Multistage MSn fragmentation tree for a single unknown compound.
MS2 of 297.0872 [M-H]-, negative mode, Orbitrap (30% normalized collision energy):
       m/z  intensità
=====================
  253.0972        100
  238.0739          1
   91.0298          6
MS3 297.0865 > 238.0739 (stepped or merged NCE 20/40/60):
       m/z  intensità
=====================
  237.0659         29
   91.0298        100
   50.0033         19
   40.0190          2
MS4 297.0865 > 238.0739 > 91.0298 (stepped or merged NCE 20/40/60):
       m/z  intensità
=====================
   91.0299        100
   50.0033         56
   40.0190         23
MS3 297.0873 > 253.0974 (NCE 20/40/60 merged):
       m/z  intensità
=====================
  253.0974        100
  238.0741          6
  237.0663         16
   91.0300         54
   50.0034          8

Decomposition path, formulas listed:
C16H13N2O4- -(C2H3O2)-> C14H10N2O2-
C16H13N2O4- -(CO2)-> C15H13N2O2-
1. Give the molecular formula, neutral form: C16H14N2O4
2. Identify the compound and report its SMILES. c12cc(C(=O)O)c(N)nc1oc1ccc(C(C)C)cc1c2=O
3. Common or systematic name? amlexanox
